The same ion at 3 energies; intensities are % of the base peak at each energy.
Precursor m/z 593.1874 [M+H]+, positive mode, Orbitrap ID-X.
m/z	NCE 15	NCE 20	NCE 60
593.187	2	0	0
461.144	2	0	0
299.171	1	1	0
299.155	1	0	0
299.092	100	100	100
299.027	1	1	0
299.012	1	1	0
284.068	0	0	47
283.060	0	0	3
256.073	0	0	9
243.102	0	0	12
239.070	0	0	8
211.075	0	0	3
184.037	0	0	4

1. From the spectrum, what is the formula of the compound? C28H32O14
2. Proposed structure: C1(O)(CO)COC(OCC2OC(Oc3cc4occ(-c5ccc(OC)cc5)c(=O)c4cc3OC)C(O)C(O)C2O)C1O
3. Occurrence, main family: Rutaceae
